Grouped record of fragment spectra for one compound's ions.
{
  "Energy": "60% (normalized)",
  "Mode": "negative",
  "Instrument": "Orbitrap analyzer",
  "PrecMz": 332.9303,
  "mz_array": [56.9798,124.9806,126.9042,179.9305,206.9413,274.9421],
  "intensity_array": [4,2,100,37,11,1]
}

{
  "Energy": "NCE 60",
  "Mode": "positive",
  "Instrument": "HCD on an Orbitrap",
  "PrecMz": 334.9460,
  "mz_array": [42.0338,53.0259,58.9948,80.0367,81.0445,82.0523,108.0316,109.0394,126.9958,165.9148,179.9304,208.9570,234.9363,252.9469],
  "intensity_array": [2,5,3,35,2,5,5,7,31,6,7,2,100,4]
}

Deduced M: 333.9376 from 332.9303 as [M-H]-, 333.9387 from 334.9460 as [M+H]+.
Question: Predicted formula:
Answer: C8H7IN4OS
Question: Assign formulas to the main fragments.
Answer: from the [M+H]+ precursor, 234.9363 C5H4IN2O+, 126.9958 C4H3N2OS+, 109.0394 C5H5N2O+, 82.0523 C4H6N2+, 80.0367 C4H4N2+
Question: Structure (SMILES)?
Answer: c1(C(=O)Nc2nccs2)c(I)cnn1C
